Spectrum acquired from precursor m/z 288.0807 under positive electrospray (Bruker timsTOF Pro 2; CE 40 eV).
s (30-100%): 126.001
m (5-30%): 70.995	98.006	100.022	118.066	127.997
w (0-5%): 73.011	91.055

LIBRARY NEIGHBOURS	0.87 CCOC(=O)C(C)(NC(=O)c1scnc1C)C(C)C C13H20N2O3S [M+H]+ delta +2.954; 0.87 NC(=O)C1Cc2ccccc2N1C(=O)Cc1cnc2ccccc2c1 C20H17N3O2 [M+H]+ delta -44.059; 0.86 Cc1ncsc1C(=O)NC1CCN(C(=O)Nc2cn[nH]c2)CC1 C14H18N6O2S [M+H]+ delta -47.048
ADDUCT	[M+H]+
NEUTRAL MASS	287.0728
CANDIDATE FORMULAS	C14H13N3O2S (+2.0 ppm), C13H15ClFNO3 (+3.4 ppm), C16H14ClNO2 (+7.4 ppm), C16H11F2NO2 (-8.2 ppm), C8H13ClF3N5O (-9.2 ppm); 40 CHNOPSFCl formulas within 10 ppm
FORMULA	C14H13N3O2S
NAME	(2S)-1-(4-methyl-1,3-thiazole-5-carbonyl)-2,3-dihydro-1H-indole-2-carboxamide
SMILES	Cc1ncsc1C(=O)N1c2ccccc2CC1C(N)=O
